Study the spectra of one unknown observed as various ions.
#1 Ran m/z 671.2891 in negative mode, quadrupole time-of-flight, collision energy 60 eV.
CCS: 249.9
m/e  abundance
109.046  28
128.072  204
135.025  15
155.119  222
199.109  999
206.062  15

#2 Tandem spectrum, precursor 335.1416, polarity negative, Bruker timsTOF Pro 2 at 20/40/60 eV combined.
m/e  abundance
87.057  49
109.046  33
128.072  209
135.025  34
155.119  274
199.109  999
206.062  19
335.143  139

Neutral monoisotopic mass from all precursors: 336.1482 from 671.2891 as [2M-H]-; 336.1489 from 335.1416 as [M-H]-.
Molecular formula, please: C17H21FN2O4. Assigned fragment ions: from the [2M-H]- precursor, 199.109 C9H15N2O3-; 155.119 C8H15N2O-; 128.072 C6H10NO2-. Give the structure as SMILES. CN(CC(=O)N1CCCC(C(=O)O)C1)C(=O)Cc1cccc(F)c1. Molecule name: 1-{2-[2-(3-fluorophenyl)-N-methylacetamido]acetyl}piperidine-3-carboxylic acid.
